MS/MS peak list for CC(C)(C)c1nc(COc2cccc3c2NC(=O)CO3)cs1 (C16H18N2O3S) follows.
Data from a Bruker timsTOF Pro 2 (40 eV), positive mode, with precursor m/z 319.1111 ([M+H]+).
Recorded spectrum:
Ion m/z: 70.995 98.006 100.002 112.022 113.019 140.053 154.069 155.077 156.074 157.072
rel_int: 14 100 6 9 3 13 74 56 10 3
assignment: - [C4H4NS+] - - - [C7H10NS+] [C8H12NS+] [C8H13NS+] - -
